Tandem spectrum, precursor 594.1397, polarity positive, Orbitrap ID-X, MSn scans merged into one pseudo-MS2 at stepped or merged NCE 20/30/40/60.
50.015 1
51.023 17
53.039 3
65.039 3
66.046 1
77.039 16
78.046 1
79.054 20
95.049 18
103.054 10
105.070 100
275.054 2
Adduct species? [M+H]+
Formula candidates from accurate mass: C34H27NO5S2 (-1.1 ppm), C21H30Cl2F4N5O4P (-4.1 ppm), C24H25F5N3O7P (-4.4 ppm); 393 CHNOPSFCl formulas within 5 ppm
So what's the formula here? C34H27NO5S2
Notable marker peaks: 77.039 = phenyl
Structure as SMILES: COc1ccc(C(=O)c2ccccc2-c2ccc3c(c2)S(=O)(=O)Cc2cc(C(=O)NCc4ccc(C)cc4)sc2-3)cc1
